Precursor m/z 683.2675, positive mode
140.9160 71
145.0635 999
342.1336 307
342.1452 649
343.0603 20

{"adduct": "[2M+H]+", "formula": "C19H20ClN3O", "groups": "amide; benzene ring; pyridine; piperazine; aryl chloride", "smiles": "O=C(c1cccc2c1CCC2)N1CCN(c2ncccc2Cl)CC1", "instrument": "Bruker timsTOF Pro 2", "collision_energy": "40 eV", "ccs": "261.3"}
